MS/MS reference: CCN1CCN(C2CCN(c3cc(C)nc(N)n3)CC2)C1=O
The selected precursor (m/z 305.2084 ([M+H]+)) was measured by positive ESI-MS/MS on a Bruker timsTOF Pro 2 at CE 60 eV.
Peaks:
191.1299, 7% (C10H15N4+); 163.0984, 17% (C8H11N4+); 153.1032, 13% (C8H13N2O+); 151.0984, 6% (C7H11N4+); 137.0828, 100% (C6H9N4+)
108.0560, 48% (C5H6N3+); 95.0607, 7% (C5H7N2+)
